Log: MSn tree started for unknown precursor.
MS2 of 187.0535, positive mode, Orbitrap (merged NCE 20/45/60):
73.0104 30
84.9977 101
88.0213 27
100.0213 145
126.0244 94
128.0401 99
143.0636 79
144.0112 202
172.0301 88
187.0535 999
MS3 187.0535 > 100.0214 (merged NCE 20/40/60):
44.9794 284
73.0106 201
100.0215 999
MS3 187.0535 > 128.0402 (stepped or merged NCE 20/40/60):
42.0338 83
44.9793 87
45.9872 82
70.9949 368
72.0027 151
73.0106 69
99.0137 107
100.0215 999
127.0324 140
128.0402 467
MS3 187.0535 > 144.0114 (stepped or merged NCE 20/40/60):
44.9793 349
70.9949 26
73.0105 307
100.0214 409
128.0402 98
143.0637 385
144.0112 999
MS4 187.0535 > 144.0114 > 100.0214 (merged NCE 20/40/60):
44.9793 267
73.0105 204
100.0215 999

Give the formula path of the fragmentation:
C7H11N2O2S+ -(C3H5NO2)-> C4H6NS+
C7H11N2O2S+ -(C2H3O2)-> C5H8N2S+
C7H11N2O2S+ -(C2H5N)-> C5H6NO2S+ -(CO2)-> C4H6NS+
{"adduct": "[M+H]+", "formula": "C7H10N2O2S", "smiles": "Cc1nc(N(C)C)sc1C(=O)O"}
